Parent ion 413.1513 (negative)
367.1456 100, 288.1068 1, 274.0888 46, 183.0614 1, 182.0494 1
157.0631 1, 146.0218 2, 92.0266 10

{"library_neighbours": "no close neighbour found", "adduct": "[M+HCOO]-", "neutral_mass": "368.1525", "candidate_formulas": "C11H19F3N8O3 (-0.3 ppm), C24H20N2O2 (+1.7 ppm), C17H25N2O5P (+8.1 ppm); 81 CHNOPSFCl formulas within 10 ppm", "formula": "C24H20N2O2", "precursor_ion": "C25H21N2O4-", "fragments": "367.1456 C24H19N2O2-; 274.0888 C18H12NO2-; 92.0266 C6H4O-", "neutral_losses": "CH2O2 (formic acid from the adduct) to 367.1456", "smiles": "c1cc2ccccc2cc1CNC(=O)c1cccc(OCc2cccnc2)c1", "instrument": "Bruker timsTOF Pro 2", "collision_energy": "stepped 20/40/60 eV", "ccs": "204.6"}
